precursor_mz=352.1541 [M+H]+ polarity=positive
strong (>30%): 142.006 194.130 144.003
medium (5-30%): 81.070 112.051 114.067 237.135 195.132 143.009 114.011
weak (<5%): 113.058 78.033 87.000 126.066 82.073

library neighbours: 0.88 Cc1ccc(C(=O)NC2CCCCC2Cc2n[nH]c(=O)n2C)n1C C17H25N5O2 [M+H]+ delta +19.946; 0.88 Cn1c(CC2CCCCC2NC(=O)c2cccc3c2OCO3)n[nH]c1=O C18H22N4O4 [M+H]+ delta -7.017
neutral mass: 351.1462
candidate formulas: C16H22ClN5O2 (+1.8 ppm), C13H25F4NO3S (-6.6 ppm), C17H17N7O2 (+7.0 ppm); 60 CHNOPSFCl formulas within 10 ppm
formula: C16H22ClN5O2
rdbe: 8
smiles: c1(Cl)cc(C(=O)NC2CCCCC2Cc2n[nH]c(=O)n2C)n(C)c1
instrument: Bruker timsTOF Pro 2
collision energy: 40 eV
ccs: 189.1
